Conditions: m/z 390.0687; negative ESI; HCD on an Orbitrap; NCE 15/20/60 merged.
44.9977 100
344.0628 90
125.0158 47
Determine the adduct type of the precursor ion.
[M+HCOO]-
Which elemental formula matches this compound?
C17H16ClN3OS
Parent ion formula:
C18H17ClN3O3S-
Structure, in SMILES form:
Cn1nc(-c2cccs2)cc1CNC(=O)Cc1ccccc1Cl
